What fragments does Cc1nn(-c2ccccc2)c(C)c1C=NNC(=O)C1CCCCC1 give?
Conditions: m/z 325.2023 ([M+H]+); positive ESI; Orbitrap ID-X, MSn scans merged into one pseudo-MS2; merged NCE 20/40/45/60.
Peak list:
large, over 30%: [118.0650 / 198.1026 / 325.2022]
medium, 5 to 30%: [51.0229 / 83.0854 / 95.0490 / 173.1074 / 215.1292]
